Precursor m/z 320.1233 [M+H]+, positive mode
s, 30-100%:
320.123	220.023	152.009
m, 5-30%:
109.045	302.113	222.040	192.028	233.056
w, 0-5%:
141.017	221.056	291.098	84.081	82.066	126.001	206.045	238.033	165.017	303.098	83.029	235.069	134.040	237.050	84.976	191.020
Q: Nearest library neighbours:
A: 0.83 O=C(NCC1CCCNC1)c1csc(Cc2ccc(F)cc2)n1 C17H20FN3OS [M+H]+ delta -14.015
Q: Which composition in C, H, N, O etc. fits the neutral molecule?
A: C16H18FN3OS
Q: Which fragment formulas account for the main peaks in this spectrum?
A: 302.113 C16H17FN3S+, 220.023 C11H7FNOS+, 109.045 C7H6F+
Q: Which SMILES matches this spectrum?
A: C(c1nc(C(=O)N2CCC(CN)C2)cs1)c1ccccc1F
Q: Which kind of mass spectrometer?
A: Bruker timsTOF Pro 2
Q: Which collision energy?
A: stepped 20/40/60 eV
Q: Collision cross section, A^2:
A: 168.4
